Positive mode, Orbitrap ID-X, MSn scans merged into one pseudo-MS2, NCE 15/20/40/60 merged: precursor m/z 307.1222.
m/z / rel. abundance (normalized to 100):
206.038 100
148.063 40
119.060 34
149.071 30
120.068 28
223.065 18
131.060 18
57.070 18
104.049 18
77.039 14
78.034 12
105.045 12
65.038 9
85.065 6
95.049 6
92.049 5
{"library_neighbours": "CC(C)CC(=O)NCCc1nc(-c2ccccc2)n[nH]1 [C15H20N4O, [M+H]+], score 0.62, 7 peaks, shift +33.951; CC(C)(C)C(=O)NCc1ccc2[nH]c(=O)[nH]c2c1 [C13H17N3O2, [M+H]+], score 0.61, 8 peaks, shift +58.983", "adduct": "[M+H]+", "formula": "C14H18N4O2S", "rdbe": "8", "smiles": "C(=S)(NC(=O)CC(C)C)Nn1c(C)cc(C)c(C#N)c1=O"}
